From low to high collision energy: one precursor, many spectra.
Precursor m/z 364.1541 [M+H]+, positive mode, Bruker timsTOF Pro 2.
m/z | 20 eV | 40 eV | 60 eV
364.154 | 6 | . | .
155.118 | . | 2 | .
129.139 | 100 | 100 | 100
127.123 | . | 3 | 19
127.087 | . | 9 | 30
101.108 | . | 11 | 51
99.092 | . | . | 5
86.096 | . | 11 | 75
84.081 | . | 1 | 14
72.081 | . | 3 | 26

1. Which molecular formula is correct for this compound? C17H22ClN5O2
2. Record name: N-{[3-(3-chlorophenyl)-1,2,4-oxadiazol-5-yl]methyl}-4-ethyl-1,4-diazepane-1-carboxamide
3. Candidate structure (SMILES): Clc1cccc(-c2noc(CNC(=O)N3CCCN(CC)CC3)n2)c1
